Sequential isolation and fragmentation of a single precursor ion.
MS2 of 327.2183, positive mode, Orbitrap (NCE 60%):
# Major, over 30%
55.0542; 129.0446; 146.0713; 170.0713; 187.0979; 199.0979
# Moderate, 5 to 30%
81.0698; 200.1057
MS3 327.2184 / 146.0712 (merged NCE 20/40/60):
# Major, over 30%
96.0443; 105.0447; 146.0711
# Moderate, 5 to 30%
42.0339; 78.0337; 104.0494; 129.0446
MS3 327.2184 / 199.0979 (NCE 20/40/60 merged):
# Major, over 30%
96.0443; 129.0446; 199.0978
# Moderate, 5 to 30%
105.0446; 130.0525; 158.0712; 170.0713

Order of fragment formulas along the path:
C19H27N4O+, minus C11H19NO gives C8H8N3+
C19H27N4O+, minus C8H16O gives C11H11N4+
Question: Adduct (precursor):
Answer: [M+H]+
Question: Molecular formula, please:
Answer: C19H26N4O
Question: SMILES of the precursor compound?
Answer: Cc1nc(NCCC2CC(C)OC(C)C2)cc(-c2ccccn2)n1
